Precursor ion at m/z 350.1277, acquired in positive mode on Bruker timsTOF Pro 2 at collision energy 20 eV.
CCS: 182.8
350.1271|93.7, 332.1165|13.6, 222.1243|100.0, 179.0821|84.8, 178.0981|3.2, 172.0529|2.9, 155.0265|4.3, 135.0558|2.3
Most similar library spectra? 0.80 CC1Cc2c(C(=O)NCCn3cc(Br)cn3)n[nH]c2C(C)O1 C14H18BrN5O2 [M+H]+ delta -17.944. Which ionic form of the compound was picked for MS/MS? [M+H]+. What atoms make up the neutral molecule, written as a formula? C17H20ClN3O3. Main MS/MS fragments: 332.1165 C17H19ClN3O2+, 222.1243 C11H16N3O2+, 179.0821 C9H11N2O2+. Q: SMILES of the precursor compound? CC1Cc2c(C(=O)NCCOc3ccccc3Cl)n[nH]c2C(C)O1.
